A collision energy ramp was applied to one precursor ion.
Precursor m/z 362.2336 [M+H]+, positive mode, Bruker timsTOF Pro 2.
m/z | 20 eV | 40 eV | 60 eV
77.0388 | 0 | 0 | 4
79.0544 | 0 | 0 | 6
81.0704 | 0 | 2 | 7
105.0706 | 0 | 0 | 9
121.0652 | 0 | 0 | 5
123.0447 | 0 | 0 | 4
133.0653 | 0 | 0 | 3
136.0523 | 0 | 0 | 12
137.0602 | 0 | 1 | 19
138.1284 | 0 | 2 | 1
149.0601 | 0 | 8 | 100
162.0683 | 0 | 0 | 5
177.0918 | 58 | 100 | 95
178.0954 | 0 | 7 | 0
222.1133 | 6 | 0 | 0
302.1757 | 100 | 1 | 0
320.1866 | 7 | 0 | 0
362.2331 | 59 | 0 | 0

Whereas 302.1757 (C18H24NO3+) is the most intense fragment under gentle conditions, 149.0601 (C9H9O2+) prevails under harsh ones.
Annotate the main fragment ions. 302.1757 C18H24NO3+; 177.0918 C11H13O2+; 149.0601 C9H9O2+; 137.0602 C8H9O2+; 136.0523 C8H8O2+. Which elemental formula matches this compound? C21H31NO4. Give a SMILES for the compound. CC(C)OC1CCC(NC(=O)C(C)(C)c2ccc3c(c2)OCCO3)CC1. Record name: 2-(2,3-dihydro-1,4-benzodioxin-6-yl)-2-methyl-N-[4-(propan-2-yloxy)cyclohexyl]propanamide.
